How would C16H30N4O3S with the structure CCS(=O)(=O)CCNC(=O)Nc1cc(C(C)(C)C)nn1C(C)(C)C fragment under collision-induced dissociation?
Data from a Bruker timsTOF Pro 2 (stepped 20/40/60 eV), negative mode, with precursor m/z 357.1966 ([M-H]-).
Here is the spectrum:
mz | rel. int. | Annotation
----- | ----- | -----
63.962 | 5 | O2S-
93.002 | 23 | C2H5O2S-
138.104 | 100 | C7H12N3-
194.166 | 27 | C11H20N3-
237.170 | 4 | 
263.187 | 4 | C14H23N4O-
357.197 | 46 | C16H29N4O3S-
CCS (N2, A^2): 192.3
